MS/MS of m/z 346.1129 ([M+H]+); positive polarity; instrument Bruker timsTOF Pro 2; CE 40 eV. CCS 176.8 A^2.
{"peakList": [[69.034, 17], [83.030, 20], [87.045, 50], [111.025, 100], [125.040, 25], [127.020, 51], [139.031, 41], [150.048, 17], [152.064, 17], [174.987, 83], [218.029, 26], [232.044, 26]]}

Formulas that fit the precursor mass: C15H20FNO5S (+2.9 ppm), C13H17F2N5O2S (-4.3 ppm), C13H17ClF5N3 (+7.3 ppm); 73 CHNOPSFCl formulas within 10 ppm
Give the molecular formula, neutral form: C15H20FNO5S
Major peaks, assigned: 232.044 C9H11FNO3S+; 218.029 C8H9FNO3S+; 174.987 C6H4FO3S+; 152.064 C9H9FO+; 125.040 C7H6FO+; 111.025 C6H4FO+; 87.045 C4H7O2+; 83.030 C5H4F+
Give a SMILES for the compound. CN(C1CCC1)S(=O)(=O)c1ccc(OCCCC(=O)O)c(F)c1
Compound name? 4-{4-[cyclobutyl(methyl)sulfamoyl]-2-fluorophenoxy}butanoic acid
